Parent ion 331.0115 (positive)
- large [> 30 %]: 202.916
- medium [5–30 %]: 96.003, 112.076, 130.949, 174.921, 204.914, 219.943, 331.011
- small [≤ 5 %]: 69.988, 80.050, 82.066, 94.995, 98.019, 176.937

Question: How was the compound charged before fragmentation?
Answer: [M+H]+
Question: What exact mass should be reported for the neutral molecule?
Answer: 330.0038
Question: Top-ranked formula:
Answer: C12H15BrN2O2S
Question: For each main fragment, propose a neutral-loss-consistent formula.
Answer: 219.943 C6H7BrNOS+, 202.916 C6H4BrOS+, 174.921 C5H4BrS+, 112.076 C6H10NO+, 96.003 C5H4S+
Question: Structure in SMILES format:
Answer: Cc1cc(C(=O)N2CC(NC3COC3)C2)c(Br)s1
Question: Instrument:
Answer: Bruker timsTOF Pro 2
Question: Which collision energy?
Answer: 20/40/60 eV combined
Question: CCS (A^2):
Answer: 168.4
